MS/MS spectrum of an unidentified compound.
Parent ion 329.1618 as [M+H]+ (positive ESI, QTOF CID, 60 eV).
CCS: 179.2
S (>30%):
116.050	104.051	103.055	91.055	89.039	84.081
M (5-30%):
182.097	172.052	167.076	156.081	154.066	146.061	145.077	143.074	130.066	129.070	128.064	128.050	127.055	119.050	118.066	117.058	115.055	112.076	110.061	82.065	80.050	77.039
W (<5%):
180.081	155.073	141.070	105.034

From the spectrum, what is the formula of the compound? C17H20N4O3. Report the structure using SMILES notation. CCOC(=O)C1CCCN(C(=O)c2nn[nH]c2-c2ccccc2)C1.
